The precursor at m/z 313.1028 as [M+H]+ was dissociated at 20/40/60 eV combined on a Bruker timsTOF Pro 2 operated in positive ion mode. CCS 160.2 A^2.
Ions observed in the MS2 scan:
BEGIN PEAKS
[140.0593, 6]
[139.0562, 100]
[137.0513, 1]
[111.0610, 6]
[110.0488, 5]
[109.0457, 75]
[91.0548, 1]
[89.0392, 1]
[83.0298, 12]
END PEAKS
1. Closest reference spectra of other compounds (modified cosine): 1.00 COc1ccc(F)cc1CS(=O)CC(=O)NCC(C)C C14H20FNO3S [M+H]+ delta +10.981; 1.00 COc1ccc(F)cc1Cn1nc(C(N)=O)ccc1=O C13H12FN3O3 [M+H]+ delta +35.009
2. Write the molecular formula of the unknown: C14H17FN2O3S
3. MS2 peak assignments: 139.0562 C8H8FO+, 111.0610 C7H8F+, 109.0457 C7H6F+, 83.0298 C5H4F+
4. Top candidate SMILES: C=CCNC(=O)NC(=O)CSCc1cc(F)ccc1OC
